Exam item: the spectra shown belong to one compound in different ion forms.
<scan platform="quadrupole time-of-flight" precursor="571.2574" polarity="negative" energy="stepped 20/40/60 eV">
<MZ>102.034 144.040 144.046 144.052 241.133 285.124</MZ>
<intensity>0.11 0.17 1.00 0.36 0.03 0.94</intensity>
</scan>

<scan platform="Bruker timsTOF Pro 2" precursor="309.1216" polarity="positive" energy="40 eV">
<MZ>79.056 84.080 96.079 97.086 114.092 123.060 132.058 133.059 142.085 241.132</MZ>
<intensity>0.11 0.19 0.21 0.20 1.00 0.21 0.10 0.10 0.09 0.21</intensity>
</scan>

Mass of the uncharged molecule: 286.1323 from 571.2574 as [2M-H]-; 286.1324 from 309.1216 as [M+Na]+.
Question: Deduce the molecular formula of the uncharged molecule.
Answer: C16H18N2O3
Question: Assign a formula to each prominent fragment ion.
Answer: from the [2M-H]- precursor, 285.124 C16H17N2O3-; 241.133 C15H17N2O-; 144.046 C9H6NO-
Question: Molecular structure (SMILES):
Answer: c1cccc(-c2cc(CN3CCCC3(C)C(=O)O)no2)c1
Question: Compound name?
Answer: 2-methyl-1-[(5-phenyl-1,2-oxazol-3-yl)methyl]pyrrolidine-2-carboxylic acid
